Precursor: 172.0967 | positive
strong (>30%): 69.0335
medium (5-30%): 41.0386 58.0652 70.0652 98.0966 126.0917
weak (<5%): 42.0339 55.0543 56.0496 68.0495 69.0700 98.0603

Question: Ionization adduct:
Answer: [M+H]+
Question: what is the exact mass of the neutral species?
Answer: 171.0895
Question: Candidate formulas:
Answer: C8H13NO3 (-0.7 ppm)
Question: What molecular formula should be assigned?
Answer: C8H13NO3
Question: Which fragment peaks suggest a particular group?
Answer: 70.0652 = pyrrolinium (proline/pyrrolidine immonium)
Question: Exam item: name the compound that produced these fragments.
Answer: 2-(2-oxopyrrolidin-1-yl)butanoic Acid
Question: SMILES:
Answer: CCC(C(=O)O)N1CCCC1=O
Question: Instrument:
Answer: Orbitrap ID-X
Question: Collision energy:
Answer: NCE 60
